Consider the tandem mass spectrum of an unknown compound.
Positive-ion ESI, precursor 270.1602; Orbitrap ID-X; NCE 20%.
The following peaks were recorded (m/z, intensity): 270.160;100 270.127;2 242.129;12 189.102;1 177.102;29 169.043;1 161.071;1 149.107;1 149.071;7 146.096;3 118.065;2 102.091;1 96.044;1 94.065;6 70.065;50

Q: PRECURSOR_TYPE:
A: [M+H]+
Q: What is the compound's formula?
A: C16H19N3O
Q: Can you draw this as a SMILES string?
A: C1C(Nc2ccccc2)CCN1C(=O)CC1(C#N)CC1
